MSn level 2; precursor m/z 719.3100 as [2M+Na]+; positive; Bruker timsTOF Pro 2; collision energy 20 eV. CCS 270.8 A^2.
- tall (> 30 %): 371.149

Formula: C17H21FN4O3
Precursor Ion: C34H42F2N8NaO6+
Rdbe: 9
